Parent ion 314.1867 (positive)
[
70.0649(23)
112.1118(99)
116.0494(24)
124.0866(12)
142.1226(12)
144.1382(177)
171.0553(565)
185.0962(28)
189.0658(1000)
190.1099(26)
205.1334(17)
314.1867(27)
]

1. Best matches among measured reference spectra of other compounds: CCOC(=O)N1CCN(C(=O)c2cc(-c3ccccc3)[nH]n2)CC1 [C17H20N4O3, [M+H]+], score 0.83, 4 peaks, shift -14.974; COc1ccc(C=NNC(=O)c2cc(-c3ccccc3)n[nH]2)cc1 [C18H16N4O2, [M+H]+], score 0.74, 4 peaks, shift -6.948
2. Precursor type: [M+H]+
3. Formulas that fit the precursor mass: C11H23N9S (-0.9 ppm), C18H23N3O2 (+1.3 ppm), C13H26F3N3S (-1.7 ppm), C16H28NO3P (-4.0 ppm); 14 CHNOPSFCl formulas within 5 ppm
4. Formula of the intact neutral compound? C18H23N3O2
5. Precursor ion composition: C18H24N3O2+
6. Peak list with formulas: 189.0658 C10H9N2O2+; 171.0553 C10H7N2O+; 144.1382 C8H18NO+; 112.1118 C7H14N+
7. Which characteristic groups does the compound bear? amide, methoxy, benzene ring, piperidine, pyrazole
8. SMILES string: COCCC1CCN(C(=O)c2cc(-c3ccccc3)n[nH]2)CC1
9. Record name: 4-(2-METHOXYETHYL)-1-(3-PHENYL-1H-PYRAZOLE-5-CARBONYL)PIPERIDINE
10. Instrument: Orbitrap ID-X
11. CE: NCE 45%
